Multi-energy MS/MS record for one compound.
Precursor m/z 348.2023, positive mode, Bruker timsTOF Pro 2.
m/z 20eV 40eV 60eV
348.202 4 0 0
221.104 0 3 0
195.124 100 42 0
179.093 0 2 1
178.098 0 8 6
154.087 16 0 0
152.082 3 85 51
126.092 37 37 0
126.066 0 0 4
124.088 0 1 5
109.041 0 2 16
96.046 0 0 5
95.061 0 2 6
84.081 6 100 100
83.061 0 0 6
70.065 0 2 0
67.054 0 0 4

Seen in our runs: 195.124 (C9H15N4O+) tops the low-energy scan, 84.081 (C5H10N+) tops the high-energy scan.
Adduct: [M+H]+
Formula: C17H25N5O3
Smiles: COc1ccnc(N2CCN(C(=O)C(C)(NC(C)=O)C3CC3)CC2)n1
